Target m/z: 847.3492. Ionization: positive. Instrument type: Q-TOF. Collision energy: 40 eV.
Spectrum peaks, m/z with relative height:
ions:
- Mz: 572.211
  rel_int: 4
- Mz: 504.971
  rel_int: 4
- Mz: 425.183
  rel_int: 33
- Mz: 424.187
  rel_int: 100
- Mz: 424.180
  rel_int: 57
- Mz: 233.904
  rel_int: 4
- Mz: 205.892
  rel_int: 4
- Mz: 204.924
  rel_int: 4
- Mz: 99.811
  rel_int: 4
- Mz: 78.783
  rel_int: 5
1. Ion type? [2M+H]+
2. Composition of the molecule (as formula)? C22H25N5O2S
3. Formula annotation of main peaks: 424.180 C22H26N5O2S+
